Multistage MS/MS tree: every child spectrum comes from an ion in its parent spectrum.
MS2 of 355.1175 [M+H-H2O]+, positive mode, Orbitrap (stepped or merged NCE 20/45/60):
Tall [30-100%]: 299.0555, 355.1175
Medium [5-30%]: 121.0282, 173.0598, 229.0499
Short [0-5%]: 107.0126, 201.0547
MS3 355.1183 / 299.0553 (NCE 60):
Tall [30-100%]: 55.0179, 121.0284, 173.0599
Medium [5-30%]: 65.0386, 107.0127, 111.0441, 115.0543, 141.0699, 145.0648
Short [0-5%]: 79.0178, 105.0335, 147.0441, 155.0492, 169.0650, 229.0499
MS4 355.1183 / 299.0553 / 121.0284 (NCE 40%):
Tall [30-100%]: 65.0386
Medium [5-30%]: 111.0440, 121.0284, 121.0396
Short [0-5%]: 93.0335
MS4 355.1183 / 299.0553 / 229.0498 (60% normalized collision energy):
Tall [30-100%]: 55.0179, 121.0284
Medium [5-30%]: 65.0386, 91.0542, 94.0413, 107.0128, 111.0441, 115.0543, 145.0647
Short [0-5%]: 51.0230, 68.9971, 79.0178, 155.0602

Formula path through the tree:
C20H19O6+, minus C4H8 gives C16H11O6+, minus C3H2O2 gives C13H9O4+
{"formula": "C20H20O7", "class": "Flavones", "smiles": "CC(C)(O)CCc1c(O)cc(O)c2c(=O)c(O)c(-c3ccc(O)cc3)oc12", "name": "Noricaritin"}
